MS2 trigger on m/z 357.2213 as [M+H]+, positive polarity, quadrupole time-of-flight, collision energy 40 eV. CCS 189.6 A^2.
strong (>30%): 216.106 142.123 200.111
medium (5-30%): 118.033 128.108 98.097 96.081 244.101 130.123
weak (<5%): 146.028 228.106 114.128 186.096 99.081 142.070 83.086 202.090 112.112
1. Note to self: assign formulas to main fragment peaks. 216.106 C10H18NO2S+, 200.111 C10H18NOS+, 142.123 C8H16NO+, 128.108 C7H14NO+, 118.033 C4H8NOS+
2. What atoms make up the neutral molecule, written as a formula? C18H32N2O3S
3. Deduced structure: COC1CN(C(=O)CSCC(=O)N(C)C2CCCCC2)CCC1C
4. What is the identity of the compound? N-cyclohexyl-2-{[2-(3-methoxy-4-methylpiperidin-1-yl)-2-oxoethyl]sulfanyl}-N-methylacetamide
